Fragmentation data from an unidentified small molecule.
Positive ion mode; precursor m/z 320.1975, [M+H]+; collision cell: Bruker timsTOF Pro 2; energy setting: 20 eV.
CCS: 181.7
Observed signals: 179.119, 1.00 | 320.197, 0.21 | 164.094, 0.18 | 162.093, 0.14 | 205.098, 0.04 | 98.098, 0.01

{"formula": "C17H25N3O3", "smiles": "CC1(C)OCCC1NC(=O)N1CCN(c2cccc(O)c2)CC1"}
